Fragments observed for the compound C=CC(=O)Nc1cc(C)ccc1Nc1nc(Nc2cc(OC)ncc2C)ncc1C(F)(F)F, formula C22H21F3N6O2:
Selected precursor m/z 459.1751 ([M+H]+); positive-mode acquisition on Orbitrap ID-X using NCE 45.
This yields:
* 159.092:999 = C10H11N2+
* 365.152:932 = C19H18FN6O+
* 55.018:595 = C3H3O+
* 164.082:439
* 139.087:282 = C7H11N2O+
* 173.108:277
* 405.165:200 = C19H20F3N6O+
* 283.081:194 = C12H10F3N4O+
* 367.130:182
* 387.137:136 = C21H16FN6O+
* 247.079:134 = C12H9F2N4+
* 427.149:126 = C21H18F3N6O+
* 269.065:111 = C11H8F3N4O+
* 385.158:92 = C19H19F2N6O+
* 242.090:89
* 125.071:70 = C6H9N2O+
* 222.084:60
* 267.085:57 = C12H10F3N4+
* 120.081:52 = C8H10N+
* 441.166:47 = C22H20F3N6O+
